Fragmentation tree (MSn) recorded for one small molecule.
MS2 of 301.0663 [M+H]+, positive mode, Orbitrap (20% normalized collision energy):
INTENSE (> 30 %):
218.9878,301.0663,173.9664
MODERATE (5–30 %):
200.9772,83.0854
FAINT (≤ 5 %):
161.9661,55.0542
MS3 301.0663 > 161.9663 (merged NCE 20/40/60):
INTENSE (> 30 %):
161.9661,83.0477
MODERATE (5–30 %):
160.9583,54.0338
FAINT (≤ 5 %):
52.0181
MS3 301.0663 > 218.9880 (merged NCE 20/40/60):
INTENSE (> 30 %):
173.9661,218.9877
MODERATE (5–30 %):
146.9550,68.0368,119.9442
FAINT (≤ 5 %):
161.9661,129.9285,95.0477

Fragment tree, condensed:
C11H18BrN4O+ -(C8H13NO)-> C3H5BrN3+
C11H18BrN4O+ -(C6H10)-> C5H8BrN4O+
formula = C11H17BrN4O
smiles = Nc1nn(CC(=O)NC2CCCCC2)cc1Br
